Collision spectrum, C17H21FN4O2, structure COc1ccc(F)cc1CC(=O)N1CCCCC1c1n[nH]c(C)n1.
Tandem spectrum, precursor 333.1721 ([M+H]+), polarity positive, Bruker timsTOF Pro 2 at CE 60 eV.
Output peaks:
83.0298 (17, C5H4F+), 84.0561 (68, C3H6N3+), 84.0815 (46, C5H10N+), 109.0455 (100, C7H6F+), 111.0614 (5, C7H8F+), 122.0723 (3), 139.0565 (13, C8H8FO+), 150.1035 (12)
Collision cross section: 175.7
